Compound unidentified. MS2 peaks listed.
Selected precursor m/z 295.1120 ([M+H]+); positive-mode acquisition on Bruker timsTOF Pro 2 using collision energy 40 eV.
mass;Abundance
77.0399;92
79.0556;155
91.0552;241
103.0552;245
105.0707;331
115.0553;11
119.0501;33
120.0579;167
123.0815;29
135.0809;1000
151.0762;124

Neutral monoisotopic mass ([M+H]+): 295.1120 - 1.0073 = 294.1047 Da
Taking C14H18N2O3S from the 38 candidates at 10 ppm (+3.1 ppm error, RDBE 7).
Here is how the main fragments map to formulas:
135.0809 C9H11O+, loss of C5H8N2O2S
120.0579 C8H8O+, loss of C6H11N2O2S
105.0707 C8H9+, loss of C6H10N2O3S
103.0552 C8H7+, loss of C6H12N2O3S
91.0552 C7H7+, loss of C7H12N2O3S
Assigned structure O=S(=O)(c1cc(C)c(OC)cc1C)n1nc(C)cc1C; molecular formula C14H18N2O3S.
